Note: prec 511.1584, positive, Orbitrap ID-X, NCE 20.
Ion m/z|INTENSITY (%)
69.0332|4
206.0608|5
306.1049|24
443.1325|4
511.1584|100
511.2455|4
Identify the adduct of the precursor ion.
[M+H]+
Possible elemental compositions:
C25H32Cl2N2O3S (+0.1 ppm), C26H21F3N4O4 (-0.7 ppm), C16H28ClN8O7P (+0.8 ppm), C20H25F2N8O2PS (-3.1 ppm); 244 CHNOPSFCl formulas within 5 ppm
Chemical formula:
C26H21F3N4O4
Precursor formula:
C26H22F3N4O4+
Connectivity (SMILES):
Fc1cc(NC(=O)C2(C(=O)Nc3ccc(F)cc3)CC2)c(F)cc1Oc1ccnc(NC(=O)C2CC2)c1
Identify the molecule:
Altiratinib
